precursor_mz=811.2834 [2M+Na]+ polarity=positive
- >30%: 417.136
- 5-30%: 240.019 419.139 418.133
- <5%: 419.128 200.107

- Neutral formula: C21H22N4O2S
- How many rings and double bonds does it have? 13
- Structure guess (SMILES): COc1ccc(C2CCCN2C(=O)NCc2nnc(-c3ccccc3)s2)cc1
- What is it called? 2-(4-methoxyphenyl)-N-[(5-phenyl-1,3,4-thiadiazol-2-yl)methyl]pyrrolidine-1-carboxamide
- MS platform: Bruker timsTOF Pro 2
- Collision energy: 60 eV
- Collision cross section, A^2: 272.5
